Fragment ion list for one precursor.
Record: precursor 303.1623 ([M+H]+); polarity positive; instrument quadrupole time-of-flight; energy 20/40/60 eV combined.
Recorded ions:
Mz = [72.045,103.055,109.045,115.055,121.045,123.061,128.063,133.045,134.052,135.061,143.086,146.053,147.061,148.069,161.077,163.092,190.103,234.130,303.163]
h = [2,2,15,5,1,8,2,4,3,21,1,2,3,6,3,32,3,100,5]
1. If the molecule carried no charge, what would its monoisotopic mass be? 302.1543
2. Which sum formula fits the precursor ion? C16H20FN4O+
3. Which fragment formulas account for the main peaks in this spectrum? 234.130 C14H17FNO+; 163.092 C11H12F+; 135.061 C9H8F+; 123.061 C8H8F+; 109.045 C7H6F+
4. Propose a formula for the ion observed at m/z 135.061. C9H8F+
5. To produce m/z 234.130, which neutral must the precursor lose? C2H3N3
6. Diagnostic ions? 109.045 = fluorobenzyl
7. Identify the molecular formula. C16H19FN4O
8. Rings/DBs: 9
9. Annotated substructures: amide, benzene ring, aryl fluoride
10. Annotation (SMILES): CC1Cc2cc(F)ccc2C(C)N1C(=O)CCn1ccnn1
11. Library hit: 1-(6-fluoro-1,3-dimethyl-1,2,3,4-tetrahydroisoquinolin-2-yl)-3-(1H-1,2,3-triazol-1-yl)propan-1-one
